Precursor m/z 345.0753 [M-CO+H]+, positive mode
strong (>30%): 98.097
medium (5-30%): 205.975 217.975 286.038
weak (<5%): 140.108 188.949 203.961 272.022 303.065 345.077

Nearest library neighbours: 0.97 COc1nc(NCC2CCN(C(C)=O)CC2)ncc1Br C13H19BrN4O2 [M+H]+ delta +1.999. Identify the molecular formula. C16H18Cl2N2O4. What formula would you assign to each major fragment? 303.065 C13H17Cl2N2O2+; 286.038 C13H14Cl2NO2+; 98.097 C6H12N+. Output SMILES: O=C(O)CC1CCN(C(=O)CNC(=O)c2ccc(Cl)c(Cl)c2)CC1. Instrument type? Bruker timsTOF Pro 2. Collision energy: 40 eV.
